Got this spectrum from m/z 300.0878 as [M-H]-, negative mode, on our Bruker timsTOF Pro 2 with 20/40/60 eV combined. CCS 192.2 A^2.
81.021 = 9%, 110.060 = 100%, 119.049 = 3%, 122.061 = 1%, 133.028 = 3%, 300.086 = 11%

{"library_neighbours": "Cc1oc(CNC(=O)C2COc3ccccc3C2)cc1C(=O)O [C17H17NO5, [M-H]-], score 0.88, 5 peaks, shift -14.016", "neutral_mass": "301.0950", "formula": "C16H15NO5", "groups": "carboxylic acid, amide, benzene ring, furan", "smiles": "Cc1oc(CNC(=O)C2COc3ccccc32)cc1C(=O)O"}
